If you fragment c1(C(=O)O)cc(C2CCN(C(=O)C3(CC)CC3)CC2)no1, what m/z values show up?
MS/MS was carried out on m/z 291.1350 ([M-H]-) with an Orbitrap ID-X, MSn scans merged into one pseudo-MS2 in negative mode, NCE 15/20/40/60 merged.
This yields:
41.0029 (100), 126.0925 (7), 205.1347 (16), 291.1352 (3)
